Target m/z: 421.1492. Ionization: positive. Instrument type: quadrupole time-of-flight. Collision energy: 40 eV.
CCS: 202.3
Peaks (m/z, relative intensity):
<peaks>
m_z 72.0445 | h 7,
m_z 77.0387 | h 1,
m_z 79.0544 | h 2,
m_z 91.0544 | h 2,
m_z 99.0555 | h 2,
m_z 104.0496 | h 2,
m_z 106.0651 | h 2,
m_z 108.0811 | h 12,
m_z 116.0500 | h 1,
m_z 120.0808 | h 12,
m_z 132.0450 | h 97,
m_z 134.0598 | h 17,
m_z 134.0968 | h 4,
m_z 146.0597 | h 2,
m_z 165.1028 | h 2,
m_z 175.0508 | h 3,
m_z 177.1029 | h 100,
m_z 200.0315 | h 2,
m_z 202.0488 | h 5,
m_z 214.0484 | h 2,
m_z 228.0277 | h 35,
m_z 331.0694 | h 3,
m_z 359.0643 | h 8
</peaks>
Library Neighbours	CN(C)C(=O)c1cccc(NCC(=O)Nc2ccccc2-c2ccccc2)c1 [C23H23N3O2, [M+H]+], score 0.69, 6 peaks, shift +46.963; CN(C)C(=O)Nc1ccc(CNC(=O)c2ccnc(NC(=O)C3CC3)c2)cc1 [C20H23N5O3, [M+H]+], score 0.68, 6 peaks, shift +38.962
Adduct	[M+H]+
Formula	C20H19F3N4O3
Smiles	CN(C)C(=O)Nc1cccc(CNC(=O)c2cc3c(OC(F)(F)F)cccc3[nH]2)c1
